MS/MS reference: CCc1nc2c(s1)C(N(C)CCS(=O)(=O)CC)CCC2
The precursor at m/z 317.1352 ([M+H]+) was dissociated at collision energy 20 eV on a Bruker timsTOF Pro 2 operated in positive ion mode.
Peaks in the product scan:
large [above 30% of base peak] at m/z 166.0693 [C9H12NS+]; 317.1355 [C14H25N2O2S2+].
medium [5-30%] at m/z 168.0651; 190.0905 [C8H16NO2S+].
Ion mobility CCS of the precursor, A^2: 170.1
